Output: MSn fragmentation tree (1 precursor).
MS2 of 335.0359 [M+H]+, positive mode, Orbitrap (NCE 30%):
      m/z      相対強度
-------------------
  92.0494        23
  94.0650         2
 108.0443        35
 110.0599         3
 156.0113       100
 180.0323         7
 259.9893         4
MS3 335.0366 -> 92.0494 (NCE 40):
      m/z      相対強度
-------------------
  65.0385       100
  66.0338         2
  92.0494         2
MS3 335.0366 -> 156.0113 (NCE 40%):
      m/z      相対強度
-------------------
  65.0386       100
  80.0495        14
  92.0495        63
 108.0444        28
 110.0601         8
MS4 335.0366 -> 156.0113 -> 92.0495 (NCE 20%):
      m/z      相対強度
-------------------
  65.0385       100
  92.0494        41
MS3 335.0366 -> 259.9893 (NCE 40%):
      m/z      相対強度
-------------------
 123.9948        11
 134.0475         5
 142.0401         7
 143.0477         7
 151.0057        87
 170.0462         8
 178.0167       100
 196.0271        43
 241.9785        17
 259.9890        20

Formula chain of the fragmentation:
C14H12ClN4O2S+ -(C8H6ClN3O2S)-> C6H6N+
C14H12ClN4O2S+ -(C8H6ClN3)-> C6H6NO2S+ -(O2S)-> C6H6N+
formula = C14H11ClN4O2S
smiles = O=S(=O)(Nc1cnc2c(Cl)cccc2n1)c1ccc(N)cc1
name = Chlorsulfaquinoxaline
